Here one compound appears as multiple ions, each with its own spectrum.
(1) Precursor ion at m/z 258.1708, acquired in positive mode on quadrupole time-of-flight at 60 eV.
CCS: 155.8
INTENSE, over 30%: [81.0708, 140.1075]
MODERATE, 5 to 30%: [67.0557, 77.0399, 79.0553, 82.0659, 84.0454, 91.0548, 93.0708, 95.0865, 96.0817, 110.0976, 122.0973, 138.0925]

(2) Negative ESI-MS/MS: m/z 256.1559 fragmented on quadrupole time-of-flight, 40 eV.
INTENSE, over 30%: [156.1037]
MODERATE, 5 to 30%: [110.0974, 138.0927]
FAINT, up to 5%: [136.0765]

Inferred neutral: 257.1635 from 258.1708 as [M+H]+; 257.1632 from 256.1559 as [M-H]-
What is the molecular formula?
C13H23NO4
Assign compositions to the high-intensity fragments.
from the [M-H]- precursor, 156.1037 C8H14NO2-; 138.0927 C8H12NO-; 110.0974 C7H12N-
Title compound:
3-[1-(3-methoxybutanoyl)piperidin-2-yl]propanoic acid
What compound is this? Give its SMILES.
COC(C)CC(=O)N1CCCCC1CCC(=O)O
